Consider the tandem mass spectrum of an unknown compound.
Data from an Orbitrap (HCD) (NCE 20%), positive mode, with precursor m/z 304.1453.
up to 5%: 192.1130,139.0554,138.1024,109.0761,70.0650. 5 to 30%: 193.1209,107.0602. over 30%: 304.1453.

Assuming [M+H]+, what neutral mass results? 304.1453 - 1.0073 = 303.1380 Da.
16 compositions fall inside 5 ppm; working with C16H18FN3O2 (-0.9 ppm; RDBE 9).
MS2 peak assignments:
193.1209 C10H15N3O+, loss of C6H4FO
107.0602 C6H7N2+, loss of C10H12FNO2
The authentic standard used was 2-(2-fluorophenoxy)-1-{3-[(1H-imidazol-1-yl)methyl]azetidin-1-yl}propan-1-one, C16H18FN3O2, SMILES CC(Oc1ccccc1F)C(=O)N1CC(Cn2ccnc2)C1.
